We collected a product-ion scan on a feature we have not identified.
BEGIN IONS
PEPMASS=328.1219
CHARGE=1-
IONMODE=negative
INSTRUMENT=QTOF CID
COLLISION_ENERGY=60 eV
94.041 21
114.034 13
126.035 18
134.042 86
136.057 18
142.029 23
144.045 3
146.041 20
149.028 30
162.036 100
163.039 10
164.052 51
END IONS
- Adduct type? [M-H]-
- Anyone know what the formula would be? C16H16FN5O2
- Identify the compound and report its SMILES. O=C1CC(C(=O)NCCNc2ncccn2)c2ccc(F)cc2N1
- Molecule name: 7-fluoro-2-oxo-N-{2-[(pyrimidin-2-yl)amino]ethyl}-1,2,3,4-tetrahydroquinoline-4-carboxamide
